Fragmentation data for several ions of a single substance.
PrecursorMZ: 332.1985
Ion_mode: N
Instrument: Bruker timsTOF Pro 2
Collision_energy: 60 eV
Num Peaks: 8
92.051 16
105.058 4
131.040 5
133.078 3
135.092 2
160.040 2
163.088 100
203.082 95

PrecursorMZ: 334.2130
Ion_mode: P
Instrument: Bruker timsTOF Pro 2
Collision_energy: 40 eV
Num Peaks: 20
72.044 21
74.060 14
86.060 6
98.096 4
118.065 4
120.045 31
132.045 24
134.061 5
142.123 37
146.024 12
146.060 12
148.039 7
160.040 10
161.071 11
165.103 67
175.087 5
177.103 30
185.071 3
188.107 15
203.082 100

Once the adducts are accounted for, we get 333.2058 from 332.1985 as [M-H]-, 333.2057 from 334.2130 as [M+H]+.
Neutral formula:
C18H27N3O3
Assign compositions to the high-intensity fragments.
from the [M+H]+ precursor, 203.082 C11H11N2O2+; 177.103 C10H13N2O+; 165.103 C9H13N2O+; 142.123 C8H16NO+; 120.045 C7H6NO+
Inferred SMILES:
CCC1(C)COCCN1CC(=O)Nc1cccc(C(=O)N(C)C)c1
